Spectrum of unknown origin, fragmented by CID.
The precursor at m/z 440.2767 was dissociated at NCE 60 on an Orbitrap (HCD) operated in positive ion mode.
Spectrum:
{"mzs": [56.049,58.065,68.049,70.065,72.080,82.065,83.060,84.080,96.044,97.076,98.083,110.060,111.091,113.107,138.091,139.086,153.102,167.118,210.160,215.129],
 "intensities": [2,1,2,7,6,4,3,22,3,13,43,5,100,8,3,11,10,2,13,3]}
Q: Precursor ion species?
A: [M+H]+
Q: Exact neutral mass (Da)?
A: 439.2696
Q: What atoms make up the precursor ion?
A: C23H34N7O2+
Q: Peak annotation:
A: 210.160 C11H20N3O+, 153.102 C8H13N2O+, 139.086 C7H11N2O+, 113.107 C6H13N2+, 111.091 C6H11N2+, 98.083 C5H10N2+, 97.076 C5H9N2+, 84.080 C5H10N+
Q: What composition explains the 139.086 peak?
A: C7H11N2O+
Q: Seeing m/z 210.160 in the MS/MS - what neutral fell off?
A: C12H14N4O
Q: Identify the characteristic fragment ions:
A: 84.080 = tetrahydropyridinium (piperidine type); 70.065 = pyrrolinium (proline/pyrrolidine immonium)
Q: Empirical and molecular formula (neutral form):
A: C23H33N7O2
Q: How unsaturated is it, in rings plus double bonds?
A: 11
Q: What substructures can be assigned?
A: amide; tertiary amine; aniline nitrogen; pyridine; piperidine; piperazine; pyrrolidine
Q: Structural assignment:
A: O=C(CN1CCN(Cc2nc(-c3ccc(N4CCCCC4)nc3)no2)CC1)N1CCCC1
